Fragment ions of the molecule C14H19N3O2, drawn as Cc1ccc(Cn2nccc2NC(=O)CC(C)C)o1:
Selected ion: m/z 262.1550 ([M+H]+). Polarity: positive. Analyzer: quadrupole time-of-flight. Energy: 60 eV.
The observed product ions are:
- MODERATE [5–30 %]: 84.057 [C3H6N3+] 93.045 98.071 [C4H8N3+] 118.054 [C7H6N2+] 158.098 170.071 [C10H8N3+]
- MAJOR [> 30 %]: 95.051 [C6H7O+] 96.056 [C4H6N3+]
